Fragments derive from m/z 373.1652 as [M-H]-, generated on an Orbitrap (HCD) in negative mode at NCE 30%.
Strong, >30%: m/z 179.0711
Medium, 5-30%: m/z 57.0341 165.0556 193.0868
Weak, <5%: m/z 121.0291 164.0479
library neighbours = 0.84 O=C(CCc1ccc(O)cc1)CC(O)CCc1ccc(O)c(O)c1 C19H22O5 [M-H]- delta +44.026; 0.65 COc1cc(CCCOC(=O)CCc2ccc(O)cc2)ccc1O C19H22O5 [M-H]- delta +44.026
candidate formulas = C11H24F2N6O6 (-0.2 ppm), C15H27FN6S2 (+0.6 ppm), C21H26O6 (-1.2 ppm); 40 CHNOPSFCl formulas within 5 ppm
formula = C21H26O6
fragments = 193.0868 C11H13O3-; 179.0711 C10H11O3-; 165.0556 C9H9O3-; 121.0291 C7H5O2-; 57.0341 C3H5O-
np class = Shikimates and Phenylpropanoids; Diarylheptanoids
name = (5S)-5-hydroxy-1,7-bis(4-hydroxy-3-methoxyphenyl)heptan-3-one
smiles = COc1cc(CCC(=O)CC(O)CCc2ccc(O)c(OC)c2)ccc1O
main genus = Zingiber
